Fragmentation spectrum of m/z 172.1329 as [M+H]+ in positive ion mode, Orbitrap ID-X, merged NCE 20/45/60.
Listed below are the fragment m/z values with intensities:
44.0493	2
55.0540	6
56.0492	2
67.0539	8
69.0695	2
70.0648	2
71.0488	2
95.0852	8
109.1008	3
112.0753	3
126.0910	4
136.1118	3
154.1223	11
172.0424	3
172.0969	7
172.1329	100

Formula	C9H17NO2
Smiles	CC1CNCCC1CCC(=O)O
Name	3-(3-methylpiperidin-4-yl)propanoic acid
